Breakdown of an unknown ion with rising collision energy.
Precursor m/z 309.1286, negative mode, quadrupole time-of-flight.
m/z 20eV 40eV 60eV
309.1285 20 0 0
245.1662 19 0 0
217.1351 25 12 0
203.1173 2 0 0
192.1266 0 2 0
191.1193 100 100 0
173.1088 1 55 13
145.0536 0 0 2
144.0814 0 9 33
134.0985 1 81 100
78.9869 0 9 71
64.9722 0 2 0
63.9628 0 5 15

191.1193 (C11H15N2O-) dominates at low energy and 134.0985 (C9H12N-) at high energy.
{"adduct": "[M-H]-", "formula": "C15H22N2O3S", "smiles": "Cc1cc(C)c(NC(=O)CN2CCS(=O)(=O)CC2)c(C)c1", "name": "2-(1,1-dioxo-1lambda6-thiomorpholin-4-yl)-N-(2,4,6-trimethylphenyl)acetamide"}
